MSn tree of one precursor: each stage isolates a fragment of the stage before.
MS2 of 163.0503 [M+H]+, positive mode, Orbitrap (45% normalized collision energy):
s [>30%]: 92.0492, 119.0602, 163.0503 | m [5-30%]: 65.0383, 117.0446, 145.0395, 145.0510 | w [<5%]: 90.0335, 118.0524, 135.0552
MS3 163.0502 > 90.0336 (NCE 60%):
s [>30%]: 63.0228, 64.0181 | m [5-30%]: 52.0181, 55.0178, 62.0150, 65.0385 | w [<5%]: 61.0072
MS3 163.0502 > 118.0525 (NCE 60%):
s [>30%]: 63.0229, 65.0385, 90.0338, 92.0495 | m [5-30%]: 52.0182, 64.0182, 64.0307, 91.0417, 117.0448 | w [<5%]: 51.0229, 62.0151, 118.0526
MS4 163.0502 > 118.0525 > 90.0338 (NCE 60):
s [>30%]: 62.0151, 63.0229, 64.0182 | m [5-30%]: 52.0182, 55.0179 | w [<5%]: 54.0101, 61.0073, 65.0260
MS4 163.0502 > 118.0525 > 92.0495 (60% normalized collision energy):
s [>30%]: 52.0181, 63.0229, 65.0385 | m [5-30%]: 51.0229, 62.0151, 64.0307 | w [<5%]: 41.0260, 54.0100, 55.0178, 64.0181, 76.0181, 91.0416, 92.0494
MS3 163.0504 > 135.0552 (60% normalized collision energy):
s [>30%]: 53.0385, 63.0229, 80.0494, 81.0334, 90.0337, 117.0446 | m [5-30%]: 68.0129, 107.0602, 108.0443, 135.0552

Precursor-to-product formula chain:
C8H7N2O2+ -(CHO2)-> C7H6N2+ -(CH2N)-> C6H4N+
C8H7N2O2+ -(CHO2)-> C7H6N2+ -(CN)-> C6H6N+
C8H7N2O2+ -(CO)-> C7H7N2O+
Assigned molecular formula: C8H6N2O2. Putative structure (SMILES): O=C(O)c1ccc2nc[nH]c2c1.
